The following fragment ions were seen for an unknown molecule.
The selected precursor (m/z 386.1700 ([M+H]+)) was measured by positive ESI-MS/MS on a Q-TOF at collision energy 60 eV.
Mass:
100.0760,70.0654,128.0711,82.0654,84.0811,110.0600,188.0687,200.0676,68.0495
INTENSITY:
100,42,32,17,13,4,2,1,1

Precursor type [M+H]+; M(neutral) = 386.1700 - 1.0073 = 385.1627 Da.
88 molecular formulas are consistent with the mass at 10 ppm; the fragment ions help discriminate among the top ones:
C10H21F2N9O5 -1.7 ppm, 100%
C20H23N3O5 -2.7 ppm, 100%
C13H28N3O8P +3.4 ppm, 100%
C18H22F3N3O3 +3.6 ppm, 100%
C16H19N9O3 +4.3 ppm, 100%
Product-ion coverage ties C18H22F3N3O3 with C20H23N3O5; formula assigned as C18H22F3N3O3 (+3.6 ppm, RDBE 8).
Fragment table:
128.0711 C6H10NO2+, loss of C12H13F3N2O
110.0600 C6H8NO+, loss of C12H15F3N2O2
100.0760 C5H10NO+, loss of C13H13F3N2O2
84.0811 C5H10N+, loss of C13H13F3N2O3
82.0654 C5H8N+, loss of C13H15F3N2O3
70.0654 C4H8N+, loss of C14H15F3N2O3; pyrrolinium (proline/pyrrolidine immonium)
Substructures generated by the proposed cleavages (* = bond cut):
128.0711 *CN1CCCC1C(=O)O
100.0760 *C(=O)C1CCCN1*
84.0811 *CN1CCCC1*
82.0654 *CN1CCCC1*
Identified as O=C(O)C1CCCN1CC(=O)N1CCN(c2cccc(C(F)(F)F)c2)CC1 (molecular formula C18H22F3N3O3).
